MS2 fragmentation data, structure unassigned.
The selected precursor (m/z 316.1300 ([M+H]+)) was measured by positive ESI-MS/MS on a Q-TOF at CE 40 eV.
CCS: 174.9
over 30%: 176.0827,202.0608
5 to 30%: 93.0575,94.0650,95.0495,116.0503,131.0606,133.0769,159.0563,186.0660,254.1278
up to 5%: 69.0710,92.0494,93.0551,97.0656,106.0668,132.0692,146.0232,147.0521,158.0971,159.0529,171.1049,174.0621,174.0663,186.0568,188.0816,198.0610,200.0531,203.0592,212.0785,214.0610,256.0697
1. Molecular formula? C16H17N3O4
2. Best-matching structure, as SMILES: CC1(C)CC1(C(=O)O)C(=O)Nc1cccc(-n2cc[nH]c2=O)c1
